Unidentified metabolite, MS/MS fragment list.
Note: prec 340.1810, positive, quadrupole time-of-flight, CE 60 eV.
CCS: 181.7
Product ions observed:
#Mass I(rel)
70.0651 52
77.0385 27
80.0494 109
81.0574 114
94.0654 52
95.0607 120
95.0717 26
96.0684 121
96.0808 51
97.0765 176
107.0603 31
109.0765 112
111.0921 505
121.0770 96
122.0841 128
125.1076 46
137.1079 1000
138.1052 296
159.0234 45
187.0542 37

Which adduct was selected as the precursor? [M+H]+. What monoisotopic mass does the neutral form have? 339.1729. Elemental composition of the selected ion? C15H26N5O2S+. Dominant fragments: 137.1079 C8H13N2+, 111.0921 C6H11N2+, 97.0765 C5H9N2+. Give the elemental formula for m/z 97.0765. C5H9N2+. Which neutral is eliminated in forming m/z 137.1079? C7H13N3O2S. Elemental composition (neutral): C15H25N5O2S. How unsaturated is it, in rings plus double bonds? 6. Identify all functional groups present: sulfonamide; pyrazole. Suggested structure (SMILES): C(C)(NS(=O)(=O)c1c(C)nn(CC)c1C)c1c(C)nn(C)c1C.
